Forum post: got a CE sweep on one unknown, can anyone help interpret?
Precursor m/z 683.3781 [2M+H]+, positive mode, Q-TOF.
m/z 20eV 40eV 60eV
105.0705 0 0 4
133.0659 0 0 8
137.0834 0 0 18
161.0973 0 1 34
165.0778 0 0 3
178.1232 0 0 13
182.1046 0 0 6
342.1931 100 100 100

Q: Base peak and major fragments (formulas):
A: 342.1931 C18H24N5O2+, 178.1232 C11H16NO+, 161.0973 C11H13O+, 137.0834 C6H9N4+
Q: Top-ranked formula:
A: C18H23N5O2
Q: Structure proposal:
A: COc1ccccc1C1(CNC(=O)C2Cn3c(C)nnc3CN2)CC1
Q: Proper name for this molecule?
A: N-{[1-(2-methoxyphenyl)cyclopropyl]methyl}-3-methyl-5H,6H,7H,8H-[1,2,4]triazolo[4,3-a]pyrazine-6-carboxamide
